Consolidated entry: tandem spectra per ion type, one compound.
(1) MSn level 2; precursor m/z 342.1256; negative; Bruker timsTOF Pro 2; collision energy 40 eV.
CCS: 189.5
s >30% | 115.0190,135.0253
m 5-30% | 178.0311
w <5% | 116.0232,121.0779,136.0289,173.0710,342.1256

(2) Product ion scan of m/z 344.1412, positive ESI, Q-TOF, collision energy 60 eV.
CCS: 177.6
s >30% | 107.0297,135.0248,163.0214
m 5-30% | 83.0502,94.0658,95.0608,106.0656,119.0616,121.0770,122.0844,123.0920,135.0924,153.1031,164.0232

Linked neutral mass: 343.1329 from 342.1256 as [M-H]-, 343.1339 from 344.1412 as [M+H]+
1. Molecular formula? C18H18FN3O3
2. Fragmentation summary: from the [M-H]- precursor, 178.0311 C9H5FNO2-, 135.0253 C8H4FO-, 115.0190 C8H3O-
3. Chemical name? 7-fluoro-N-{[(2R,3S)-2-(1-methyl-1H-pyrazol-5-yl)oxolan-3-yl]methyl}-1-benzofuran-4-carboxamide
4. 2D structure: Cn1nccc1C1OCCC1CNC(=O)c1ccc(F)c2occc12
